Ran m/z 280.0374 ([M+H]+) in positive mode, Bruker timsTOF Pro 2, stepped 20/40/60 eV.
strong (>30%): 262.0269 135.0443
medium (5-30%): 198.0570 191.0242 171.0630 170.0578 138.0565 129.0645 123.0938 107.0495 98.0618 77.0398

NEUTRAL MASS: 279.0298
PRECURSOR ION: C13H11ClNO4+
FRAGMENTS: 262.0269 C13H9ClNO3+; 198.0570 C12H8NO2+; 135.0443 C8H7O2+; 107.0495 C7H7O+; 98.0618 C5H8NO+; 77.0398 C6H5+
NEUTRAL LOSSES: H2O (water) to 262.0269
DIAGNOSTIC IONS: 77.0398 = phenyl
FORMULA: C13H10ClNO4
RDBE: 9
GROUPS: carboxylic acid; amide; benzene ring; furan; aryl chloride
SMILES: o1c(Cl)ccc1C(=O)NCc1cccc(C(=O)O)c1
NAME: 3-{[(5-chlorofuran-2-yl)formamido]methyl}benzoic acid
